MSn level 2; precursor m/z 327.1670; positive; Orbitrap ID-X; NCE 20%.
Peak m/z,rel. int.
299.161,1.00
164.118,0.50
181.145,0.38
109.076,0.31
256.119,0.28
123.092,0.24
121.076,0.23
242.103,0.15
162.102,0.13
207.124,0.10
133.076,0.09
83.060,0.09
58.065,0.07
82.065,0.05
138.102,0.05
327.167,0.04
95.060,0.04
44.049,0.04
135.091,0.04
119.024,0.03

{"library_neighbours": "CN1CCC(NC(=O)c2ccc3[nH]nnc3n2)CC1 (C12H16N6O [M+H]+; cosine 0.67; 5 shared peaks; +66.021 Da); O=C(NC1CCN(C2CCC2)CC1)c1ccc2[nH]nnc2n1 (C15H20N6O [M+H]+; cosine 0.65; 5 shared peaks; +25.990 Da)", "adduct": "[M+H]+", "formula": "C15H18N8O", "fragments": "181.145 C9H17N4+, 164.118 C9H14N3+, 109.076 C6H9N2+", "groups": "amide; tertiary amine; pyridine; pyrrolidine; imidazole", "smiles": "CN1CC(NC(=O)c2ccn3nnnc3c2)C(c2cncn2C)C1"}
